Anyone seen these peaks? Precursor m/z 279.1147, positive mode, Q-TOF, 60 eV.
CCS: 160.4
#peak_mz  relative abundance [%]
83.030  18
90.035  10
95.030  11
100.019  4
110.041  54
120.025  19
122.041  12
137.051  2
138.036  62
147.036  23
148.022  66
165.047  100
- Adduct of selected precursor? [M+H]+
- What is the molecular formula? C14H15FN2O3
- What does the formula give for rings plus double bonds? 8
- Proposed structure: C1OCCCC1(O)Cn1cnc2cc(F)ccc2c1=O
